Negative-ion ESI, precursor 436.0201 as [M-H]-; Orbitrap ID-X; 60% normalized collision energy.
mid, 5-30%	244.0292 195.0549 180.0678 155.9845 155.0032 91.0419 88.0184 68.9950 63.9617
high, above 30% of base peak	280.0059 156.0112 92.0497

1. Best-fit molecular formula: C18H16ClN3O4S2
2. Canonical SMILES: Nc1cc(Cl)c(S(=O)(=O)Nc2ccccc2)cc1S(=O)(=O)Nc1ccccc1
